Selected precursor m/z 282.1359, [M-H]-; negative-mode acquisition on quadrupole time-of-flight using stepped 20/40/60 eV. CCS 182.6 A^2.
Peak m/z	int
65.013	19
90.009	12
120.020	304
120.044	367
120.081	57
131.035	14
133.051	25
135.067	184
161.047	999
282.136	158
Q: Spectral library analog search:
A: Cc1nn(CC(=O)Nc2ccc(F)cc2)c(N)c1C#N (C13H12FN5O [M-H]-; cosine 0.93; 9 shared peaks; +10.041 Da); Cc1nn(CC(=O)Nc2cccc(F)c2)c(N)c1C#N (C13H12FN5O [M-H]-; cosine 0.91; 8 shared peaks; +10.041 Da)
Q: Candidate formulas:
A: C15H17N5O (-0.5 ppm), C14H21NO5 (+4.3 ppm), C9H22ClN5O3 (+7.3 ppm); 16 CHNOPSFCl formulas within 10 ppm
Q: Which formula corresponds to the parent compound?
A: C15H17N5O
Q: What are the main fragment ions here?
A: 161.047 C7H5N4O-, 135.067 C6H7N4-, 120.081 C8H10N-
Q: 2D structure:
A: Cc1ccc(C)c(NC(=O)Cn2nc(C)c(C#N)c2N)c1
